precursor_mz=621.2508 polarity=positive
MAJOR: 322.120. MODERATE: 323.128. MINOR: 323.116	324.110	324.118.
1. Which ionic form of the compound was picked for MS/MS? [2M+Na]+
2. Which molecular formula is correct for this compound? C13H21N3O3S
3. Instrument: Bruker timsTOF Pro 2
4. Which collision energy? 20 eV
5. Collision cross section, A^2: 263.8
